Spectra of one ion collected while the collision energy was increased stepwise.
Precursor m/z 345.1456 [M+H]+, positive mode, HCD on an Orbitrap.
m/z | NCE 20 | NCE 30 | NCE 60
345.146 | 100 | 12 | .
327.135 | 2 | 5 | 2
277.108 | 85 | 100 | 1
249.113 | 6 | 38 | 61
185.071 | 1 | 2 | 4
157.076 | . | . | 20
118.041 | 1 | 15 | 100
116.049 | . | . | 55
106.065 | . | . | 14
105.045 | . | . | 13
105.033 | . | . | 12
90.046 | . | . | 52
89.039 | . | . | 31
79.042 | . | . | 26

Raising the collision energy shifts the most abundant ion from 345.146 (C19H17N6O+) to 118.041 (C8H6O+).
{"formula": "C19H16N6O", "smiles": "O=C(Nc1cc(-c2ccncc2)[nH]n1)c1ccc(Cn2cccn2)cc1"}
